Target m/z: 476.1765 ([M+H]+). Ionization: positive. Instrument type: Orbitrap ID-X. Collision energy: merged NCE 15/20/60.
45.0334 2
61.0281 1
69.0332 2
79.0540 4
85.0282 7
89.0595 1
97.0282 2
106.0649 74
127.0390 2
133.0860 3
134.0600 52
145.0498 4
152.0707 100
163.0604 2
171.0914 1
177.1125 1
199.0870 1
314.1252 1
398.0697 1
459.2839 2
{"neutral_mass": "475.1690", "candidate_formulas": "C15H26N9O7P (-0.1 ppm), C20H29NO12 (+0.5 ppm), C16H31ClF5N3O3S (-0.5 ppm), C21H24F2N7O2P (-1.0 ppm); 132 CHNOPSFCl formulas within 5 ppm", "formula": "C20H29NO12", "class": "Fatty Acyls / Fatty acyl glycosides", "smiles": "NC(=O)C(OC1OC(COC2OC(CO)C(O)C(O)C2O)C(O)C(O)C1O)c1ccccc1"}
